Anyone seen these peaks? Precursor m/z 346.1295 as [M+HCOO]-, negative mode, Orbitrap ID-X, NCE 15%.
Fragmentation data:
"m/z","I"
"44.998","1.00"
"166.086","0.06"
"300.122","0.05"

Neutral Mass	301.1314
Candidate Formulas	C17H19NO4 (-0.4 ppm), C8H21FN5O4P (-0.7 ppm), C9H21ClFN5O3 (-1.3 ppm), C9H23N3O6S (+1.8 ppm), C11H25Cl2N3O2 (-3.6 ppm); 17 CHNOPSFCl formulas within 5 ppm
Formula	C17H19NO4
Smiles	o1cccc1-c1ccc(C(O)CNC(=O)C2CC=CCC2)o1
